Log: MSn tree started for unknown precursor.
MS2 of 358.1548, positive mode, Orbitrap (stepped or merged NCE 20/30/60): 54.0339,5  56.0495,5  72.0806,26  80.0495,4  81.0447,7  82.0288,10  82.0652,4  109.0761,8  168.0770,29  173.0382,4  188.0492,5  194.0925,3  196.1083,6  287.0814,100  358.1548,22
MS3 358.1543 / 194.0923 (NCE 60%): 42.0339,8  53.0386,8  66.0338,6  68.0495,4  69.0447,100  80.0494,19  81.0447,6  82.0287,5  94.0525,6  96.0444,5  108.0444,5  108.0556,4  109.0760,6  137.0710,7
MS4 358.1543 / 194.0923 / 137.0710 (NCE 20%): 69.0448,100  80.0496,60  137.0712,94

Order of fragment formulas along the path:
C14H24N5O4S+, minus C5H12N2O2S gives C9H12N3O2+, minus C2H3NO gives C7H9N2O+
1. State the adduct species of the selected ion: [M+H]+
2. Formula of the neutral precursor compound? C14H23N5O4S
3. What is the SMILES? Cn1c(N2CCC(NS(=O)(=O)N3CCCC3)C2)cc(=O)n(C)c1=O
